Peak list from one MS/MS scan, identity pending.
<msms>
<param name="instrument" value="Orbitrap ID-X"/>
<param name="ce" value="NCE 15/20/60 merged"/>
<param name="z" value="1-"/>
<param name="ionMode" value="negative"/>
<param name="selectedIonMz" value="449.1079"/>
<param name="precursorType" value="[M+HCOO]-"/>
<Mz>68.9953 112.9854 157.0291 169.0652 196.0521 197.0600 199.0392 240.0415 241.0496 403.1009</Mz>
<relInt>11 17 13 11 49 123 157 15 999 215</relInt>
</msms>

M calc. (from [M+HCOO]-): 449.1079 - 44.9982 = 404.1097 Da
A 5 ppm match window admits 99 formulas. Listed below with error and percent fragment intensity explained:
C10H17F4N8O3P -0.1 ppm, 100%
C19H15F3N4O3 +0.2 ppm, 100%
C17H17F5N4S +0.7 ppm, 100%
C20H20O9 -2.6 ppm, 98%
Tied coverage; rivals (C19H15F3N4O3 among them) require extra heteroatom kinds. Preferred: C20H20O9, -2.6 ppm, RDBE 11.
Fragment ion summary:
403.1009 C20H19O9-, loss of formic acid from the adduct (CH2O2)
241.0496 C14H9O4-, loss of C7H12O7
197.0600 C13H9O2-, loss of C8H12O9
196.0521 C13H8O2-, loss of C8H13O9
For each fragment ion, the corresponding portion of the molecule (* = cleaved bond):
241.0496 *Oc1cc(O)cc(-c2cc3ccc(O)cc3o2)c1
Predicted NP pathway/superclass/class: Shikimates and Phenylpropanoids > Isoflavonoids
The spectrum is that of MMGP, C20H20O9, SMILES OCC1OC(Oc2cc(O)cc(-c3cc4ccc(O)cc4o3)c2)C(O)C(O)C1O.
Alternative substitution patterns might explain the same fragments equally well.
